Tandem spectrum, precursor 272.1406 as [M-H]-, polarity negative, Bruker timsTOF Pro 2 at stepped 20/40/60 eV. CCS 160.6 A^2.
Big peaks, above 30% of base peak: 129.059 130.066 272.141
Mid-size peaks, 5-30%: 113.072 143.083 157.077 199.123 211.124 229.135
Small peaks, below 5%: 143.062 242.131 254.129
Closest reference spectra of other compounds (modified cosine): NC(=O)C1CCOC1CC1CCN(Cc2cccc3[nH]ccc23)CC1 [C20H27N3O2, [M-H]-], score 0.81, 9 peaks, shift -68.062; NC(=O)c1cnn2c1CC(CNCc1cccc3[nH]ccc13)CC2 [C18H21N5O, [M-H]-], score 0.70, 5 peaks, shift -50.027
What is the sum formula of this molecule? C15H19N3O2
NEUTRAL_LOSSES: CHNO (isocyanic acid) to 229.135
Substructure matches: amide; tertiary amine; benzene ring; indole; morpholine
Suggested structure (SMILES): CC1OCCN(Cc2cccc3cc[nH]c23)C1C(N)=O
